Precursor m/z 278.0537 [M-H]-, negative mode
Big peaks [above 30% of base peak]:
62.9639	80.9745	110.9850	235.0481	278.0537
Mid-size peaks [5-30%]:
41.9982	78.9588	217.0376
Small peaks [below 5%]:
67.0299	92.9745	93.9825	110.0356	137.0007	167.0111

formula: C8H14N3O6P
groups: alcohol; pyrimidine
smiles: Nc1ccn(CC(CO)OCP(=O)(O)O)c(=O)n1
name: Cidofovir
instrument: Orbitrap ID-X, MSn scans merged into one pseudo-MS2
collision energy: merged NCE 20/30/40/60
